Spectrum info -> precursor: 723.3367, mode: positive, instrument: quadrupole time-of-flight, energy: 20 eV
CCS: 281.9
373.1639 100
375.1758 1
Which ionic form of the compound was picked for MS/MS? [2M+Na]+
Formula: C20H22N4O2
Assign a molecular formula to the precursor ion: C40H44N8NaO4+
Rings/DBs: 12
